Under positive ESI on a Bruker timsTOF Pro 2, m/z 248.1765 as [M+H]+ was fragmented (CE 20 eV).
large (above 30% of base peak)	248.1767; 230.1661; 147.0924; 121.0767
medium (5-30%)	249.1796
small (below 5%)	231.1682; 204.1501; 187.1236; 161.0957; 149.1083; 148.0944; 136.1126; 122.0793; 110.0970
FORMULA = C14H21N3O
SMILES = OC(CN1CCN(c2ccccn2)CC1)C1CC1
